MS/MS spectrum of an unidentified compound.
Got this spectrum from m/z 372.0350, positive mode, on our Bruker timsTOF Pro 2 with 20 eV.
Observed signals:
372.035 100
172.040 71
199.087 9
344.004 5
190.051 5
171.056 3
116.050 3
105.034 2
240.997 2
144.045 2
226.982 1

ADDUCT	[M+H]+
FORMULA	C17H14BrN3O2
SMILES	CCN(C(=O)c1coc(-c2ccccc2)n1)c1ccc(Br)cn1
NAME	N-(5-bromopyridin-2-yl)-N-ethyl-2-phenyl-1,3-oxazole-4-carboxamide
